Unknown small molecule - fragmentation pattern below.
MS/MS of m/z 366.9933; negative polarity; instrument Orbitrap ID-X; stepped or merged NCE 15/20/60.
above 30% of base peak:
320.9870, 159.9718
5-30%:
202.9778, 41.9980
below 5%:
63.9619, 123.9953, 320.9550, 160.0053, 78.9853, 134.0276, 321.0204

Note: [M+HCOO]- assumed; M = 366.9933 - 44.9982 = 321.9951 Da.
Accurate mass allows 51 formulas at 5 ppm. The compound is C11H12Cl2N2O3S (+1.6 ppm, 6 rings plus double bonds).
Breaking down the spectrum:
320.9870 C11H11Cl2N2O3S-, loss of formic acid from the adduct (CH2O2)
202.9778 C7H5Cl2N2O-, loss of C5H8O4S
159.9718 C6H4Cl2N-, loss of C6H9NO5S
63.9619 O2S-, loss of C12H13Cl2N2O3
41.9980 CNO-, loss of C11H13Cl2NO4S; cyanate
Bond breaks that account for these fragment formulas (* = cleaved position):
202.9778 *NC(=O)Nc1ccc(Cl)c(Cl)c1
159.9718 *Nc1ccc(Cl)c(Cl)c1
The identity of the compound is O=C(Nc1ccc(Cl)c(Cl)c1)NC1CCS(=O)(=O)C1, formula C11H12Cl2N2O3S.
